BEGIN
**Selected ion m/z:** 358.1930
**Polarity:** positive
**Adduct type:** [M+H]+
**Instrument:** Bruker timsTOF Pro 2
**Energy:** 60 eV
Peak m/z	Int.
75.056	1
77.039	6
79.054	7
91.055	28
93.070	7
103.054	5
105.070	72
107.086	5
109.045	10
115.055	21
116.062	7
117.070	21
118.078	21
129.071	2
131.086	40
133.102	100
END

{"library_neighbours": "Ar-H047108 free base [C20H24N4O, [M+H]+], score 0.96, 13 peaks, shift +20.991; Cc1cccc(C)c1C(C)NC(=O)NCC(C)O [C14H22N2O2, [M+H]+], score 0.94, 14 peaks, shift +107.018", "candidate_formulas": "C20H24FN3O2 (+1.3 ppm), C17H28ClF4N (+3.0 ppm), C18H29FNO3P (-3.3 ppm); 46 CHNOPSFCl formulas within 10 ppm", "formula": "C20H24FN3O2", "name": "N-[1-(2,5-dimethylphenyl)ethyl]-2-({[(4-fluorophenyl)methyl]carbamoyl}amino)acetamide", "smiles": "Cc1ccc(C)c(C(C)NC(=O)CNC(=O)NCc2ccc(F)cc2)c1"}
